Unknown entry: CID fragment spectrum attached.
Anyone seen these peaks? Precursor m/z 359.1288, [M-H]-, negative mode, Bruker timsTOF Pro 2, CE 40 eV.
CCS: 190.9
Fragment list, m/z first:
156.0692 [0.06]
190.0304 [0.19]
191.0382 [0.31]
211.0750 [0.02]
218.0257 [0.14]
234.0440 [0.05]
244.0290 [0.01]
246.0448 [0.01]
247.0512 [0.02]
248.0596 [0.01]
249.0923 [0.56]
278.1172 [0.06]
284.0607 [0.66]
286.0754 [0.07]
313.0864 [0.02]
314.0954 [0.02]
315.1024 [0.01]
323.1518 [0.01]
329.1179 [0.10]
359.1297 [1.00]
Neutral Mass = 360.1353
Formula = C18H21ClN4O2
Smiles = Cc1[nH]c(-c2cccc(Cl)c2)nc1C(=O)N1CC2OCCN(C)C2C1
